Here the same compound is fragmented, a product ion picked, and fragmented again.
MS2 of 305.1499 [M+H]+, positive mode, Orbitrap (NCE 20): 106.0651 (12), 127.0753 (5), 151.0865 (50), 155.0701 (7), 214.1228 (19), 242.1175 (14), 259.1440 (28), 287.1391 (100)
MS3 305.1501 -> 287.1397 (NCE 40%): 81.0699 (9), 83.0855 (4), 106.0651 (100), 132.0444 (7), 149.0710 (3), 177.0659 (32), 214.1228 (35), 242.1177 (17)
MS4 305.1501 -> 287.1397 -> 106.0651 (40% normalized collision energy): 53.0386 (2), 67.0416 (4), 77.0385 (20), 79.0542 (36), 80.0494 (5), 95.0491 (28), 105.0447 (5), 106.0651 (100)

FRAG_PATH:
C16H21N2O4+ -(H2O)-> C16H19N2O3+ -(C9H11NO3)-> C7H8N+
Top-ranked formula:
C16H20N2O4
Q: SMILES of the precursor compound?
NC(=O)Cc1ccc(NC(=O)C2CCCC(C(=O)O)C2)cc1
